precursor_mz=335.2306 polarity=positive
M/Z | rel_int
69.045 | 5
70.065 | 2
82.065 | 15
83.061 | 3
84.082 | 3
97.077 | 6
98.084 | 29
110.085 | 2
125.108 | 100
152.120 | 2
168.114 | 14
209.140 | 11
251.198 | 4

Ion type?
[M+H]+
Molecular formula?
C15H26N8O
Annotated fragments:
125.108 C7H13N2+; 98.084 C5H10N2+; 82.065 C5H8N+
Which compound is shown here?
1-[(1-butyl-1H-1,2,3,4-tetrazol-5-yl)methyl]-4-[1-(3-methyl-1,2,4-oxadiazol-5-yl)ethyl]piperazine
Structure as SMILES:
CCCCn1nnnc1CN1CCN(C(C)c2nc(C)no2)CC1
Which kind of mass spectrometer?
Bruker timsTOF Pro 2
CE:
40 eV
Collision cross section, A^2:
182.4
